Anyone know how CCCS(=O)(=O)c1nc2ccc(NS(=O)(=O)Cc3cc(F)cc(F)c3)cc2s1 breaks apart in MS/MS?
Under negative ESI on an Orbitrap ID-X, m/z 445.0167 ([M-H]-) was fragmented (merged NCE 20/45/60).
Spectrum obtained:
57.9752 8
63.9619 2 O2S-
107.0168 15 C3H7O2S-
113.0204 7 C6H3F2-
147.0018 100 C7H3N2S-
148.0096 17
157.0104 3
188.9823 2 C7H3F2O2S-
254.0189 83 C10H10N2O2S2-
255.0267 11 C10H11N2O2S2-
445.0169 40 C17H15F2N2O4S3-
